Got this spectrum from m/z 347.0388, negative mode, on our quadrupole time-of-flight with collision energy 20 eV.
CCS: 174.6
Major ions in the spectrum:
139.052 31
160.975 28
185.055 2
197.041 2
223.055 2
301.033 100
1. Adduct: [M+HCOO]-
2. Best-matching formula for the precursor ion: C12H15N2O6S2-
3. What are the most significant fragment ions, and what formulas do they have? 301.033 C11H13N2O4S2-; 160.975 C5H5O2S2-; 139.052 C6H7N2O2-
4. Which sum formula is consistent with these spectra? C11H14N2O4S2
5. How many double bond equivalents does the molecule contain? 6
6. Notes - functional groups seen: amide, lactam, sulfone, piperazine, thiophene
7. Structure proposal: CC1C(=O)NCCN1C(=O)c1cc(S(C)(=O)=O)cs1
8. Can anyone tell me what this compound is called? 4-(4-methanesulfonylthiophene-2-carbonyl)-3-methylpiperazin-2-one
